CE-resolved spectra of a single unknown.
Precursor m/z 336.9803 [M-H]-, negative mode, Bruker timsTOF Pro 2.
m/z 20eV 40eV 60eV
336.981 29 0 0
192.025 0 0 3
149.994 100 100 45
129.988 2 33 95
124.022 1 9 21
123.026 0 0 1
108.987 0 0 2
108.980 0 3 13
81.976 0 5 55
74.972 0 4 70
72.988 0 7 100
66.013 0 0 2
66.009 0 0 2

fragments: 149.994 C3H2F2N3S-, 129.988 C3HFN3S-, 124.022 C6H6NS-
formula: C10H9ClF2N4OS2
smiles: CC(NC(=O)Nc1nnc(C(F)F)s1)c1ccc(Cl)s1
